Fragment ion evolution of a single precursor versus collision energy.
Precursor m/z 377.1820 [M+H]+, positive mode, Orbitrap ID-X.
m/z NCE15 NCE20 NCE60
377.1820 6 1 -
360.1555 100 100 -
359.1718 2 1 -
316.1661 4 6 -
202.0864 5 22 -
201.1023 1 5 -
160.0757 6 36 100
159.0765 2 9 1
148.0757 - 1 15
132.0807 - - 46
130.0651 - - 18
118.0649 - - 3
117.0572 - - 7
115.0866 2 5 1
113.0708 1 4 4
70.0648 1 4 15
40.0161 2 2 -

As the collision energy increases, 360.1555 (C18H22N3O5+) gives way to 160.0757 (C10H10NO+) as the dominant ion.
Fragments	360.1555 C18H22N3O5+, 202.0864 C12H12NO2+, 160.0757 C10H10NO+, 148.0757 C9H10NO+, 132.0807 C9H10N+, 130.0651 C9H8N+, 70.0648 C4H8N+
Formula	C18H24N4O5
Smiles	COc1cccc2ccn(CCC(=O)NC(CCCNC(N)=O)C(=O)O)c12
